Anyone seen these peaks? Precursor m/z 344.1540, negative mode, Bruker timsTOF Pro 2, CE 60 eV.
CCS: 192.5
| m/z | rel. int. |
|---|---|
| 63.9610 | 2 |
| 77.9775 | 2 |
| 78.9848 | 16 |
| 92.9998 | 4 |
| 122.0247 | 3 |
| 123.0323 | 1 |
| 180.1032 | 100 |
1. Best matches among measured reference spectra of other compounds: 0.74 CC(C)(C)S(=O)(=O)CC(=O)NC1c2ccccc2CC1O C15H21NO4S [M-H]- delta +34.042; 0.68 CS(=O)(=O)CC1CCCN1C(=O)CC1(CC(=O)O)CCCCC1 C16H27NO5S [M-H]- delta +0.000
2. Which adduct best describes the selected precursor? [M-H]-
3. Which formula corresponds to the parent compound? C16H27NO5S
4. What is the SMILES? CS(=O)(=O)CC1CCCN1C(=O)CC1(C(=O)O)CCCCCC1
